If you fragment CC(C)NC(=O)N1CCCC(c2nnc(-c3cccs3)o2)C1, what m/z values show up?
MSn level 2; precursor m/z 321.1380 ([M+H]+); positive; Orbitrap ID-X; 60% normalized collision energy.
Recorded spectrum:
m/z 67.0539 intensiteit 13 <C5H7+>,
m/z 91.0539 intensiteit 6,
m/z 94.0648 intensiteit 6 <C6H8N+>,
m/z 110.9895 intensiteit 98,
m/z 123.0006 intensiteit 11 <C5H3N2S+>,
m/z 137.0165 intensiteit 7 <C6H5N2S+>,
m/z 150.9958 intensiteit 34 <C6H3N2OS+>,
m/z 207.0587 intensiteit 100 <C10H11N2OS+>
